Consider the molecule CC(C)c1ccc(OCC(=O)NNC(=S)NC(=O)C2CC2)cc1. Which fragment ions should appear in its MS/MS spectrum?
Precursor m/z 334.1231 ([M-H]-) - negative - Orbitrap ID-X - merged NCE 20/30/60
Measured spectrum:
334.1220,0.28 | 300.1344,0.33 | 275.1392,0.03 | 249.0692,0.11 | 232.1081,0.13 | 217.0973,0.05 | 207.1128,0.03 | 198.0333,0.07 | 165.0534,0.09 | 141.0120,0.10 | 135.0807,1.00 | 119.0496,0.04 | 109.0401,0.06 | 84.0448,0.03 | 57.9751,0.11 | 41.9980,0.09
